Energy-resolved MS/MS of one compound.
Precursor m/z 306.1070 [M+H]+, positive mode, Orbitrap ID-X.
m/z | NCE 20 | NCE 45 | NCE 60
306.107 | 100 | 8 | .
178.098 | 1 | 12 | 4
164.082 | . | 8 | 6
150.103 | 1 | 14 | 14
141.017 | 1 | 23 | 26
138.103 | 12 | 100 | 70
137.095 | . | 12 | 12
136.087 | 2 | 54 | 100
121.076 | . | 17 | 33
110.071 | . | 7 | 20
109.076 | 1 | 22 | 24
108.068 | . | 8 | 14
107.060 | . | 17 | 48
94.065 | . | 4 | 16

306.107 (C15H17FN3OS+) is most intense at low collision energy but is overtaken by 136.087 (C7H10N3+) at high collision energy.
fragments: 178.098 C9H12N3O+; 150.103 C8H12N3+; 141.017 C7H6FS+; 138.103 C7H12N3+; 137.095 C7H11N3+; 136.087 C7H10N3+; 121.076 C7H9N2+; 110.071 C5H8N3+
formula: C15H16FN3OS
smiles: Cn1nc2c(c1NC(=O)CSc1ccc(F)cc1)CCC2
